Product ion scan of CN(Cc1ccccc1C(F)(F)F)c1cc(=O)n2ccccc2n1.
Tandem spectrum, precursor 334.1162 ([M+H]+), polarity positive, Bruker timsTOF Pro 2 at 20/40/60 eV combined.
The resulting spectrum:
strong (>30%): 334.1169 [C17H15F3N3O+]
medium (5-30%): 78.0340 79.0414 109.0453 [C7H6F+] 145.0403 [C8H5N2O+] 146.0479 [C8H6N2O+] 150.0722 159.0426 [C8H6F3+] 174.0669 [C9H8N3O+] 246.1025 [C16H12N3+]
weak (<5%): 82.0289 118.0531 [C7H6N2+] 133.0455 161.0405 294.1042 [C17H13FN3O+] 314.1094 [C17H14F2N3O+]
CCS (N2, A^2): 169.4
